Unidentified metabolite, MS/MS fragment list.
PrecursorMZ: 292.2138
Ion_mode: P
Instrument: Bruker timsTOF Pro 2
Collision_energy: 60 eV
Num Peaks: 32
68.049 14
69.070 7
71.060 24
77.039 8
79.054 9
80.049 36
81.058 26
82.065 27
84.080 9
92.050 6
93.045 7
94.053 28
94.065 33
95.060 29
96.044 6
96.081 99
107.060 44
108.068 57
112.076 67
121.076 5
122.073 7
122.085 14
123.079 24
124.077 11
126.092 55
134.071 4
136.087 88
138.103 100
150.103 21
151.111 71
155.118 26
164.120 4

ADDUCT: [M+H]+
NEUTRAL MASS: 291.2059
PRECURSOR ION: C15H26N5O+
FRAGMENTS: 138.103 C7H12N3+, 136.087 C7H10N3+, 112.076 C6H10NO+, 108.068 C6H8N2+, 96.081 C6H10N+
FORMULA: C15H25N5O
RDBE: 6
GROUPS: amide, tertiary amine, piperidine, pyrimidine
SMILES: CNC(=O)C1CCN(Cc2cc(C)nc(N(C)C)n2)CC1
